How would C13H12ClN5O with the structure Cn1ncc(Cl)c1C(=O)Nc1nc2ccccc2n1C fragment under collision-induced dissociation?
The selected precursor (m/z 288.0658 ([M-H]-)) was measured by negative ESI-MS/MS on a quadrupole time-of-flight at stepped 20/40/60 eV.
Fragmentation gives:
strong (>30%): 87.9961 115.0063 288.0669
medium (5-30%): 72.9730
weak (<5%): 172.0522
